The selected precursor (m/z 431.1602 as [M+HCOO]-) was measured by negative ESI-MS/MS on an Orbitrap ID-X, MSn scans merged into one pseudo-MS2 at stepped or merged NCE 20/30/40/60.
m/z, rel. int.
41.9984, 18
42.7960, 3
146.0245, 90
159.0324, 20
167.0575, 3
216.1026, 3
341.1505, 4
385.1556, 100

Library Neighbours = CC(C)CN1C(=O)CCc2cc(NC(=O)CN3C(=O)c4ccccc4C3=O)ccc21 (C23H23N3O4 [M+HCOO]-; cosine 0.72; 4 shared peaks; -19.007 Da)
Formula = C24H22N2O3
Fragments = 385.1556 C24H21N2O3-, 159.0324 C9H5NO2-, 146.0245 C8H4NO2-, 41.9984 CNO-
Diagnostic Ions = 41.9984 = cyanate
Smiles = C(CC(C)C)(C(=O)Nc1ccc2ccccc2c1)N1C(=O)c2ccccc2C1=O
